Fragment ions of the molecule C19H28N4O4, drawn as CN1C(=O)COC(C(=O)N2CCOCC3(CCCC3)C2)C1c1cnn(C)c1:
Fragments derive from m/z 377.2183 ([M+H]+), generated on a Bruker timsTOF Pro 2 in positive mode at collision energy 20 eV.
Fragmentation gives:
95.087 (65), 156.139 (58), 182.119 (63), 194.093 (10), 222.088 (88), 318.182 (29), 346.178 (67), 377.220 (100)
CCS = 191.5
